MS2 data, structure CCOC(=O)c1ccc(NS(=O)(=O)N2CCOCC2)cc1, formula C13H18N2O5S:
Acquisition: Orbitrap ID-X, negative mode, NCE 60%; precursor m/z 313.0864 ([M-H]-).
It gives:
134.0241 (0.05) = C7H4NO2-; 135.0319 (0.12) = C7H5NO2-; 162.0552 (0.06) = C9H8NO2-; 163.0630 (1.00) = C9H9NO2-; 164.0708 (0.03) = C9H10NO2-
